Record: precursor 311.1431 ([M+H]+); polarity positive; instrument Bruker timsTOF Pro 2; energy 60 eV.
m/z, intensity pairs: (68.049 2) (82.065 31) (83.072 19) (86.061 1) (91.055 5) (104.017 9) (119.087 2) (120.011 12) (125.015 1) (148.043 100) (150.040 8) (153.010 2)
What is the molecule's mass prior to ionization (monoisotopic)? 310.1351. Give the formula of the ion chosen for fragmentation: C15H23N2O3S+. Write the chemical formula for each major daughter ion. 148.043 C5H10NO2S+, 83.072 C5H9N+, 82.065 C5H8N+. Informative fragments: 91.055 = benzyl/tropylium. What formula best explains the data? C15H22N2O3S. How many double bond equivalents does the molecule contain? 6. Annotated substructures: amide; tertiary amine; benzene ring. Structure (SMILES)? Cc1cccc(CCNC(=O)CN2CCS(=O)(=O)CC2)c1.
